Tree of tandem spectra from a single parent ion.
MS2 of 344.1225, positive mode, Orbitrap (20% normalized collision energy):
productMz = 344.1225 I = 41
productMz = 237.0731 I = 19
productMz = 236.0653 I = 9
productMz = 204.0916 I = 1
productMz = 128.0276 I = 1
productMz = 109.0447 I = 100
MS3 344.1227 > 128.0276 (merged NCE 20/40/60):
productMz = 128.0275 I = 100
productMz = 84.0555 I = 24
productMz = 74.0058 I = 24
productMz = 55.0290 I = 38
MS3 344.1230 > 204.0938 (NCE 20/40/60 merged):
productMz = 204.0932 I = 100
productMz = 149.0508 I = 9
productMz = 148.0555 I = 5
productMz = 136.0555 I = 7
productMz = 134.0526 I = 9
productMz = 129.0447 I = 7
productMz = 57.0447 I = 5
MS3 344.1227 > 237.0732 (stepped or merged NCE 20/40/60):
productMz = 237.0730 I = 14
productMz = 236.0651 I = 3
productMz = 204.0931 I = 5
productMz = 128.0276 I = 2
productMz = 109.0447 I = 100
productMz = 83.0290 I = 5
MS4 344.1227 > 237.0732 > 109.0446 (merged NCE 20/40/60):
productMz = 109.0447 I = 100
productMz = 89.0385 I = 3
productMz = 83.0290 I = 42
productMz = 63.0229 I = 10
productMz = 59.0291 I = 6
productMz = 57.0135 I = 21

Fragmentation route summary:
C18H19FN3OS+ -(C14H13FO)-> C4H6N3S+
- What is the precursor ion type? [M+H]+
- What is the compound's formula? C18H18FN3OS
- SMILES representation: c1ccc(OCc2nnc(SCc3ccc(F)cc3)n2C)c(C)c1
